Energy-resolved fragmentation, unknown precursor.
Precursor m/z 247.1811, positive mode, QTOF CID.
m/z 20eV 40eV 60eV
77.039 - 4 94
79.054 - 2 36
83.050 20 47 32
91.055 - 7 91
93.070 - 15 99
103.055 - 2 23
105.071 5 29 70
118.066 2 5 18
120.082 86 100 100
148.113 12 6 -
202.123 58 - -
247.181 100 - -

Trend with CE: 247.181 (C15H23N2O+) dominant early, 120.082 (C8H10N+) dominant late.
{"adduct": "[M+H]+", "formula": "C15H22N2O", "smiles": "CC1CC1C(=O)NCc1ccccc1CN(C)C"}
